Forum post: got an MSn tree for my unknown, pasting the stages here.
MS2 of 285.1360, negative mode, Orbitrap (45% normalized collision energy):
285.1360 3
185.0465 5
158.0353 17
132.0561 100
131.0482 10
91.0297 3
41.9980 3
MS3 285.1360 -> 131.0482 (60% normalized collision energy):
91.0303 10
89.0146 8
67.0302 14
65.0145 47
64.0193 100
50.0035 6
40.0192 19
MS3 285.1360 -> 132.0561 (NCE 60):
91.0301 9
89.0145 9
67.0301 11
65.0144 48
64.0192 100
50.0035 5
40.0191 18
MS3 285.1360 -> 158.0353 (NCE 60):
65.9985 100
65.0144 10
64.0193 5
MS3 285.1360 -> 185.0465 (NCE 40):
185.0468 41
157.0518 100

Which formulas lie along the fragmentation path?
C15H17N4O2- -(C8H12NO2)-> C7H5N3-
C15H17N4O2- -(C8H11NO2)-> C7H6N3-
C15H17N4O2- -(C7H13NO)-> C8H4N3O-
C15H17N4O2- -(C6H12O)-> C9H5N4O-
Q: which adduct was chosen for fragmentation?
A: [M-H]-
Q: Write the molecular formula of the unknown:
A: C15H18N4O2
Q: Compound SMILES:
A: CC1(C)OCC2CC21NC(=O)c1cnn2ccc(N)cc12
